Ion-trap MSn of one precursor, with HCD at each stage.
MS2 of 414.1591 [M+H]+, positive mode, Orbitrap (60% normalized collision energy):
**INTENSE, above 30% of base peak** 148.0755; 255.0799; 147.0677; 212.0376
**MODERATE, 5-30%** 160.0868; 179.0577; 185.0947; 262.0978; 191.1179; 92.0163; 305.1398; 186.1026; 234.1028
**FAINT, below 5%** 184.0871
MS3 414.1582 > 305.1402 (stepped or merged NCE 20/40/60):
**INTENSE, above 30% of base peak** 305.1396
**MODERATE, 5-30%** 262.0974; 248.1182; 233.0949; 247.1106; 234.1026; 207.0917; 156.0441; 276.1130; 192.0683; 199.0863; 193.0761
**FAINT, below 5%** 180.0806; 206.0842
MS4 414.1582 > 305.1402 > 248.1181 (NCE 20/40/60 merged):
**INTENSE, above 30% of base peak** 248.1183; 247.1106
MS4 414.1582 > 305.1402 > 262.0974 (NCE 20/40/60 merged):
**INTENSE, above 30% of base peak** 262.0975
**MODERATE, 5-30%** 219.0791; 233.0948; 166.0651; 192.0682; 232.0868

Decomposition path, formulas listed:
C20H24N5O3S+ -(C2H7NO2S)-> C18H17N4O+ -(C2H5N)-> C16H12N3O+
formula: C20H23N5O3S
smiles: Cc1cc(-c2cccnc2)nn1CCNC(=O)c1ccc(S(=O)(=O)N(C)C)cc1
